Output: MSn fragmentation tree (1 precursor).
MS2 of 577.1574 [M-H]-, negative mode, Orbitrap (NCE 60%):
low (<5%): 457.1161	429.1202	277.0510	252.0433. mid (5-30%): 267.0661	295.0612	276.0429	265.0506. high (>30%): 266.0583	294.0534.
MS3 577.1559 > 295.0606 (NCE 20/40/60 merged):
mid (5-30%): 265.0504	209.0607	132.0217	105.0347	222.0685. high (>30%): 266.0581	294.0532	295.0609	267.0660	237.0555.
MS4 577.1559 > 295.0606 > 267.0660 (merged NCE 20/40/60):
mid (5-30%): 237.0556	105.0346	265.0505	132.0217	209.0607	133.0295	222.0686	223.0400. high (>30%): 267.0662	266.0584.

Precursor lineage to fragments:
C27H29O14- -(C10H18O9)-> C17H11O5- -(CO)-> C16H11O4-
1. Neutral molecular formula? C27H30O14
2. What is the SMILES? O=c1c(-c2ccc(OC3OC(CO)C(O)C(O)C3O)cc2)coc2c(C3OC(CO)C(O)C(O)C3O)c(O)ccc12
